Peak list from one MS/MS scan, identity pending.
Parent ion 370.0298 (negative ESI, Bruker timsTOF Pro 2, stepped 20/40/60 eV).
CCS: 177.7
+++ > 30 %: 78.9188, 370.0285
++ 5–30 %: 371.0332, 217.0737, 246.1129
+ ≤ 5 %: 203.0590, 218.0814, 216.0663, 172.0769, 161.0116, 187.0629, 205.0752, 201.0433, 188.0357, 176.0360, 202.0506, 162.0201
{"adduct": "[M-H]-", "formula": "C15H18BrNO5", "smiles": "CCOc1c(Br)cc(C(=O)N(CC(=O)O)C2CC2)cc1OC"}
